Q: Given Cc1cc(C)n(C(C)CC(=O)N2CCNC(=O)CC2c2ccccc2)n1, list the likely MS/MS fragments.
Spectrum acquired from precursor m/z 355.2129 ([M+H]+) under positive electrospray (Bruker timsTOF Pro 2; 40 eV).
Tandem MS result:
131.050:999 97.077:846 165.103:412 174.092:201 103.055:197 123.092:156 112.076:155 87.056:128 111.092:127 173.108:125 69.035:102 175.090:46 129.103:43 105.071:34 113.035:33 132.082:32 155.082:24 86.061:23 191.119:22
CCS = 182.1
